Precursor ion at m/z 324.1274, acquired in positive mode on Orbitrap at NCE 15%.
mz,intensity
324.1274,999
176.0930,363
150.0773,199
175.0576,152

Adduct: [M+H]+
Candidate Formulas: C17H17N5S (-1.1 ppm), C10H20F3NO7 (+2.9 ppm), C8H17F4N5O4 (-4.8 ppm); 22 CHNOPSFCl formulas within 5 ppm
Formula: C17H17N5S
Precursor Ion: C17H18N5S+
Fragments: 176.0930 C8H10N5+; 175.0576 C11H11S+; 150.0773 C6H8N5+
Smiles: CC(Cc1csc2ccccc12)Nc1ncnc2c1ncn2C
